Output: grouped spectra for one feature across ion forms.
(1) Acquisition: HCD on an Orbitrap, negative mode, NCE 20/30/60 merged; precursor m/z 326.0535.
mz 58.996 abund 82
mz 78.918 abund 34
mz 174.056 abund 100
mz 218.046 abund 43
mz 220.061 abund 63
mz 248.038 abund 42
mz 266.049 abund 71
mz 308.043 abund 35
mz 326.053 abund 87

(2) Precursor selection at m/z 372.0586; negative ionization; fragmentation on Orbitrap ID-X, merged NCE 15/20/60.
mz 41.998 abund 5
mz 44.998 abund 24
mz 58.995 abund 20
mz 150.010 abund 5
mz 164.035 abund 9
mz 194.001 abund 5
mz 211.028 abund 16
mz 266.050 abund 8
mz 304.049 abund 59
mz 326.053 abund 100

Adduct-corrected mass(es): 327.0608 from 326.0535 as [M-H]-, 327.0604 from 372.0586 as [M+HCOO]-.
Formula	C14H17NO4S2
Fragments	from the [M+HCOO]- precursor, 326.053 C14H16NO4S2-; 266.050 C12H12NO4S-; 58.995 C2H3S-; 44.998 CHO2-; 41.998 CNO-
Smiles	O=C(NCC1(O)CSCCSC1)c1ccc2c(c1)OCO2
